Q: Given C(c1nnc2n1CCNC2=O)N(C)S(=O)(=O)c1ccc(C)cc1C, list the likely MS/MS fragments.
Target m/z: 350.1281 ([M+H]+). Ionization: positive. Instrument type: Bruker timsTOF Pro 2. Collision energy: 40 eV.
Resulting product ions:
105.0707  100; 152.0700  85; 169.0325  38; 180.0887  25; 139.0622  20; 166.0726  15; 151.0624  10; 350.1275  8
